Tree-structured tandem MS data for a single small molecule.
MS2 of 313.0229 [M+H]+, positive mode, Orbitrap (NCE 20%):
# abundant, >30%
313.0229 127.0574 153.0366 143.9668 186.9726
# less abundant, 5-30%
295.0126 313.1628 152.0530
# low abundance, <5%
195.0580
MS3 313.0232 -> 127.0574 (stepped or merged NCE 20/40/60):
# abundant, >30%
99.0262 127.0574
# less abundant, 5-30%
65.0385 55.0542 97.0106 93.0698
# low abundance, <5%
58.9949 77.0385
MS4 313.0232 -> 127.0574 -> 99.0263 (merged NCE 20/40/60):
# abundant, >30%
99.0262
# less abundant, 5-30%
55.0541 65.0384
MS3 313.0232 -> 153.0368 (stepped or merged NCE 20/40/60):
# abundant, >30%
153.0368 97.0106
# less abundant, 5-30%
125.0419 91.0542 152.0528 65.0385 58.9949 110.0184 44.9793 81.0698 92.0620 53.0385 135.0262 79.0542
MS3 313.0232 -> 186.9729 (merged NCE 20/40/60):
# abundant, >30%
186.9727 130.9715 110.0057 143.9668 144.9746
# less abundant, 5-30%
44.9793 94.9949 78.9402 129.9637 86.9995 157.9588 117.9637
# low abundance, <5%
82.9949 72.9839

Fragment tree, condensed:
C13H14ClN2OS2+ -(C6H3ClN2OS)-> C7H11S+ -(C2H4)-> C5H7S+
C13H14ClN2OS2+ -(C5H5ClN2S)-> C8H9OS+
C13H14ClN2OS2+ -(C7H10S)-> C6H4ClN2OS+
FORMULA	C13H13ClN2OS2
SMILES	CCc1c(C(=O)NN=Cc2ccc(Cl)s2)csc1C
